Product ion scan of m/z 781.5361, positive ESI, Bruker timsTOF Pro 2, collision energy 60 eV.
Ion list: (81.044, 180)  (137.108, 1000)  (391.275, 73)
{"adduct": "[2M+H]+", "formula": "C21H34N4O3", "name": "4-(2-{4-[(1-tert-butyl-1H-pyrazol-4-yl)methyl]piperazin-1-yl}-2-oxoethyl)cyclohexane-1-carboxylic acid", "smiles": "CC(C)(C)n1cc(CN2CCN(C(=O)CC3CCC(C(=O)O)CC3)CC2)cn1"}
